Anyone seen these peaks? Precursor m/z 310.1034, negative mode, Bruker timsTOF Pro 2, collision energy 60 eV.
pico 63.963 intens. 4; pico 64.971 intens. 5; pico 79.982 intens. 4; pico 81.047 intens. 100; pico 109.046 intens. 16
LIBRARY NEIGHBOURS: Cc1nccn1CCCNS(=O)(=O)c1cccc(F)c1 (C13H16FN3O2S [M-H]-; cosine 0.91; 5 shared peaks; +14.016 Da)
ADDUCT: [M-H]-
FORMULA: C14H18FN3O2S
FRAGMENTS: 109.046 C7H6F-, 79.982 H2NO2S-, 64.971 HO2S-, 63.963 O2S-
SMILES: Cc1ccc(F)cc1S(=O)(=O)NCCCn1ccnc1C
NAME: 5-fluoro-2-methyl-N-[3-(2-methyl-1H-imidazol-1-yl)propyl]benzene-1-sulfonamide
